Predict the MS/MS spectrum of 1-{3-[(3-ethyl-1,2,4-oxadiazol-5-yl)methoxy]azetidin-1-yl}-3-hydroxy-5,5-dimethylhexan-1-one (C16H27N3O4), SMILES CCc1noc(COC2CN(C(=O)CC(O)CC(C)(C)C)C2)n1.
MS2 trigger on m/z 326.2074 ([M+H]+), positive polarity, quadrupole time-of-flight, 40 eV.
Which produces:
m/z	rel. int.
81.046	96
83.061	50
83.086	56
95.024	24
97.077	25
97.101	25
98.061	17
109.077	100
111.056	62
113.072	53
125.097	13
126.103	14
129.067	22
155.082	13
167.082	14
184.108	53
